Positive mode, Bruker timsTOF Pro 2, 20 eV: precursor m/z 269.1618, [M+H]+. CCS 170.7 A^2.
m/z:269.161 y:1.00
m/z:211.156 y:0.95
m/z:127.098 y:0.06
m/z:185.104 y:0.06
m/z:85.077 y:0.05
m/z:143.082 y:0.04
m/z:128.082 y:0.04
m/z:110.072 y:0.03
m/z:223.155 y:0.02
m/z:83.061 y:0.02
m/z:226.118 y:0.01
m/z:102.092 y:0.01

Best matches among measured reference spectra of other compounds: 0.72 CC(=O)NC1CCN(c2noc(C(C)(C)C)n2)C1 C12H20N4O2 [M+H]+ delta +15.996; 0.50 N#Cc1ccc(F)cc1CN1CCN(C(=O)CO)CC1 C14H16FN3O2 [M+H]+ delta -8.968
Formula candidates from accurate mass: C12H20N4O3 (+3.7 ppm), C10H22F2N4S (+4.5 ppm), C10H17FN8 (-5.6 ppm), C12H20F4N2 (-6.5 ppm), C11H24O7 (+8.7 ppm); 11 CHNOPSFCl formulas within 10 ppm
Which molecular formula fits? C12H20N4O3
Note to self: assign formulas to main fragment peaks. 211.156 C10H19N4O+; 185.104 C7H13N4O2+; 143.082 C6H11N2O2+; 127.098 C5H11N4+; 85.077 C4H9N2+
Elucidated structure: CC(C)(C)c1nc(N2CCN(C(=O)CO)CC2)no1
Compound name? 1-[4-(5-tert-butyl-1,2,4-oxadiazol-3-yl)piperazin-1-yl]-2-hydroxyethan-1-one
